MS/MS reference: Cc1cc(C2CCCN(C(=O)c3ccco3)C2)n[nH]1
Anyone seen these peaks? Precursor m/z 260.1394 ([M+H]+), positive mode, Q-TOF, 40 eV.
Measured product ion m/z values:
83.0605 4
95.0132 100
95.0609 39
108.0812 4
109.0773 3
121.0766 8
133.0764 3
135.0921 4
147.0921 10
149.1079 25
175.0871 7
192.1133 9
Collision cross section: 157.7
